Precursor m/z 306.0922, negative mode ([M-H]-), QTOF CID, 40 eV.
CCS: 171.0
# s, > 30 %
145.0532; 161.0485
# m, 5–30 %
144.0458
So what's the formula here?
C14H17N3O3S
Composition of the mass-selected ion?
C14H16N3O3S-
Any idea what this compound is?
N-(cyanomethyl)-2-oxo-N-(propan-2-yl)-1,2,3,4-tetrahydroquinoline-6-sulfonamide
Which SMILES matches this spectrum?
CC(C)N(CC#N)S(=O)(=O)c1ccc2c(c1)CCC(=O)N2
